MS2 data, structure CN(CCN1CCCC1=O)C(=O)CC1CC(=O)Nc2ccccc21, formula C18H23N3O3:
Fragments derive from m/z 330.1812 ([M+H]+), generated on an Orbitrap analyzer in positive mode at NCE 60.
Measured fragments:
       m/z  Intensity Annotation
   58.0649          3     C3H8N+
   69.0331          7     C4H5O+
   84.0804          5    C5H10N+
  100.0753         13   C5H10NO+
  112.0753        100   C6H10NO+
  125.1069         30   C7H13N2+
  128.0491          5     C9H6N+
  146.0596         78    C9H8NO+
